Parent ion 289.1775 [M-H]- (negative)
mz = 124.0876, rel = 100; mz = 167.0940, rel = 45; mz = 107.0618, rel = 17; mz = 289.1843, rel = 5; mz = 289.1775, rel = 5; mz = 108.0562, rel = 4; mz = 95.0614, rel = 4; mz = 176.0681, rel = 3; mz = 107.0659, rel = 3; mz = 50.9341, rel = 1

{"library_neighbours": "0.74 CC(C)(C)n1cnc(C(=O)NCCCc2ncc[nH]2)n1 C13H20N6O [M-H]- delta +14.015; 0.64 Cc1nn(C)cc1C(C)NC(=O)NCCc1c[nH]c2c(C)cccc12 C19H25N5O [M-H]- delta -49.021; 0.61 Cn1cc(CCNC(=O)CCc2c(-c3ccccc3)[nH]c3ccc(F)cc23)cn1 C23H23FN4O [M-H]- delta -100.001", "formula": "C14H22N6O", "fragments": "167.0940 C7H11N4O-; 124.0876 C6H10N3-; 108.0562 C5H6N3-; 107.0618 C6H7N2-; 95.0614 C5H7N2-", "smiles": "CCn1ccnc1C(C)NC(=O)c1cc(C(C)(C)N)n[nH]1", "name": "3-(2-aminopropan-2-yl)-N-[1-(1-ethyl-1H-imidazol-2-yl)ethyl]-1H-pyrazole-5-carboxamide", "instrument": "Bruker timsTOF Pro 2", "collision_energy": "40 eV", "ccs": "175.7"}
